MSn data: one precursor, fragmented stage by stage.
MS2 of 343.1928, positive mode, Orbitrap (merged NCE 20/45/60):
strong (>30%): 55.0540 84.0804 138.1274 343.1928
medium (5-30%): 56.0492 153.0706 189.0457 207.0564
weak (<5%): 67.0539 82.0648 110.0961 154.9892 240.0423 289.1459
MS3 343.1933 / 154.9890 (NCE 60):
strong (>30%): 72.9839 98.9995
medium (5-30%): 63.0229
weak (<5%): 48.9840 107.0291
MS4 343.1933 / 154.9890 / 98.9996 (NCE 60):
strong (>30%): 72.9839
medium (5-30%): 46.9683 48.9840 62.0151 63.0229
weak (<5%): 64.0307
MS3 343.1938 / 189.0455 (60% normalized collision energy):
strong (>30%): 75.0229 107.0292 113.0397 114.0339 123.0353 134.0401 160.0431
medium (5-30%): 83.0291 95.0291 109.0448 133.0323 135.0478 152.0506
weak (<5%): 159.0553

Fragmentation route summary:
C19H24FN4O+, minus C9H18N2 gives C10H6FN2O+
- Adduct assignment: [M+H]+
- Based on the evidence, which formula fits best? C19H23FN4O
- Predicted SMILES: O=C(NC1CCN(CC2CC2)CC1)c1ccn(-c2ccc(F)cc2)n1
